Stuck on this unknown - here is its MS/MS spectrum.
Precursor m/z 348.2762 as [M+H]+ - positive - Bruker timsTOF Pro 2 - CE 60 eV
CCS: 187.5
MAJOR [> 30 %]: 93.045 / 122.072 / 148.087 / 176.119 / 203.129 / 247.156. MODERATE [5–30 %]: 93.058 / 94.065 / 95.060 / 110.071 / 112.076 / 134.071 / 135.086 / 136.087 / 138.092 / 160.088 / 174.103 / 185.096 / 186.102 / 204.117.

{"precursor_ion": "C19H34N5O+", "fragments": "247.156 C13H19N4O+; 176.119 C10H14N3+; 148.087 C8H10N3+; 122.072 C6H8N3+; 93.045 C5H5N2+", "formula": "C19H33N5O", "rdbe": "6", "smiles": "C(C)(C)N(CCNC(=O)C1CCN(c2ccnc(C)n2)CC1)C(C)C"}
